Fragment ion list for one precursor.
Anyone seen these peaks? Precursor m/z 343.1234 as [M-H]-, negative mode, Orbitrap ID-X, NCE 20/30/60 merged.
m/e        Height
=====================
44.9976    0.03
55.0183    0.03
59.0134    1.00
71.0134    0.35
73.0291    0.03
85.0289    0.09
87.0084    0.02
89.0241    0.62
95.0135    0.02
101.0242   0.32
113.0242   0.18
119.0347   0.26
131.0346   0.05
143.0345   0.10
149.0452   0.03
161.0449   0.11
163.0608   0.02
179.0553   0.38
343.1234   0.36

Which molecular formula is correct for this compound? C12H24O11
2D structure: C(O)(CO)C(OC1OC(CO)C(O)C(O)C1O)C(O)C(O)CO
